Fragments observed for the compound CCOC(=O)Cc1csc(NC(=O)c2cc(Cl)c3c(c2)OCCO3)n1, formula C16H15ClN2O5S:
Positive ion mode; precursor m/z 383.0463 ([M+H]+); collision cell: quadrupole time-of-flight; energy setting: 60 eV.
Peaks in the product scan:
197.0006	680	C9H6ClO3+
170.9847	53	C7H4ClO3+
169.0054	377	C8H6ClO2+
140.9742	999	C6H2ClO2+
113.0158	171	C6H6Cl+
112.9792	354	C5H2ClO+
